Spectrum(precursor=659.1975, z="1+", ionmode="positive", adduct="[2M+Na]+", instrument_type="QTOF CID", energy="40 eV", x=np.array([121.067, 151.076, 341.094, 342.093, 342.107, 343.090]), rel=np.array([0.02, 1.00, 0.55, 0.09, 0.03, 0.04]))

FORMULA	C16H18N2O3S
GROUPS	amide; methoxy; benzene ring; thiazole
SMILES	COc1ccc(CN(C(=O)C2CC2)c2nccs2)c(OC)c1
NAME	N-[(2,4-dimethoxyphenyl)methyl]-N-(1,3-thiazol-2-yl)cyclopropanecarboxamide
